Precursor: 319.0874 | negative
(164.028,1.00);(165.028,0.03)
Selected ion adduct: [M-H]-. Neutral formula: C14H16N4O3S. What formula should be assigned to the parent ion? C14H15N4O3S-. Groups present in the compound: carboxylic acid, amide, piperidine, pyrazole, thiazole. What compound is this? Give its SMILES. Cn1cc(-c2ncc(C(=O)N3CCCC(C(=O)O)C3)s2)cn1. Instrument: Bruker timsTOF Pro 2. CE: 40 eV. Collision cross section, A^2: 181.6.
